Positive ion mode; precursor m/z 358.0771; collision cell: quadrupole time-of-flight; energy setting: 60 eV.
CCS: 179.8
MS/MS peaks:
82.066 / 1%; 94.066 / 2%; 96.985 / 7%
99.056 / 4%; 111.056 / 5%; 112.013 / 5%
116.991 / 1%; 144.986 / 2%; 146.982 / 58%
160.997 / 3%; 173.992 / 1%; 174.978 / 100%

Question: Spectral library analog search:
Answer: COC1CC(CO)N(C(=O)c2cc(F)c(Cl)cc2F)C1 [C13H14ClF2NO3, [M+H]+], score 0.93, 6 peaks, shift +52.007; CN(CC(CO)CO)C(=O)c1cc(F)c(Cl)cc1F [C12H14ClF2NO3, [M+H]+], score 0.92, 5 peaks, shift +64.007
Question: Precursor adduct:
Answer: [M+H]+
Question: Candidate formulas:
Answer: C11H15F3N3O5P (-0.9 ppm), C15H14ClF2N3O3 (+1.8 ppm), C9H15ClF2N7O2P (+4.7 ppm); 116 CHNOPSFCl formulas within 10 ppm
Question: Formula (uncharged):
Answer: C15H14ClF2N3O3
Question: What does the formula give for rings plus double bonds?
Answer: 9
Question: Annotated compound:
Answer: 4-chloro-2,5-difluoro-N-[(3S,4S)-4-[(1-methyl-1H-pyrazol-4-yl)oxy]oxolan-3-yl]benzamide
Question: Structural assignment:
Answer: c1c(F)c(C(=O)NC2COCC2Oc2cnn(C)c2)cc(F)c1Cl
